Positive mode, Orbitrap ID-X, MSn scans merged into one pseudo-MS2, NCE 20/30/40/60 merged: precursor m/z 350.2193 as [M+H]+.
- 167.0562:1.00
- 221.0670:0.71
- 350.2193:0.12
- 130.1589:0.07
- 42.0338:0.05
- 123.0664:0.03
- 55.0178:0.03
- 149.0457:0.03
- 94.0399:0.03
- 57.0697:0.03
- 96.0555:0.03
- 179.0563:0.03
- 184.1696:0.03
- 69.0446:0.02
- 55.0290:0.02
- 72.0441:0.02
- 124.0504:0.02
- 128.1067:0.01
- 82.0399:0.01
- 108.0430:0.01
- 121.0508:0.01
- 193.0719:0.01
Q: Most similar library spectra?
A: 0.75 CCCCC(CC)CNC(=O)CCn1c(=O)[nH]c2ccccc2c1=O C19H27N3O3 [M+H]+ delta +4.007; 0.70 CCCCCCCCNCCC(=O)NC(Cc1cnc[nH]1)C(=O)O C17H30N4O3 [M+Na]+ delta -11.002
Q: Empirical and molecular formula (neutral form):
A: C17H27N5O3
Q: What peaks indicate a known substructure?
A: 57.0697 = butyl cation
Q: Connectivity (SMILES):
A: CC(C)CN(CC(C)C)C(=O)CCn1c(=O)c2[nH]cnc2n(C)c1=O
